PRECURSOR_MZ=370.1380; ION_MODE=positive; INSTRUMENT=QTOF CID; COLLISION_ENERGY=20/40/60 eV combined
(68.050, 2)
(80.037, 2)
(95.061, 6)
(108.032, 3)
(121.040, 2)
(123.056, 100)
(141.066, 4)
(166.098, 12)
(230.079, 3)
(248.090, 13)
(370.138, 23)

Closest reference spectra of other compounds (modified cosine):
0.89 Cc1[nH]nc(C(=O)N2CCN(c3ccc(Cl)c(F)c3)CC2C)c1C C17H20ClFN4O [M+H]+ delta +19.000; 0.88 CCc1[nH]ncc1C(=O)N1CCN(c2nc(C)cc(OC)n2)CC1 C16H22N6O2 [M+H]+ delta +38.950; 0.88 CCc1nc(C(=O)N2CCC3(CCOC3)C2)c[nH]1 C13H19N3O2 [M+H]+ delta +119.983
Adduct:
[M+H]+
Predicted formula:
C17H18F3N3O3
Top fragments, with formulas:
248.090 C11H13F3NO2+; 230.079 C11H11F3NO+; 166.098 C8H12N3O+; 123.056 C6H7N2O+; 108.032 C5H4N2O+
Structural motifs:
amide; benzene ring; morpholine; imidazole; trifluoromethyl
Give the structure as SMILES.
CCc1nc[nH]c1C(=O)N1CCOC(c2cccc(OC(F)(F)F)c2)C1
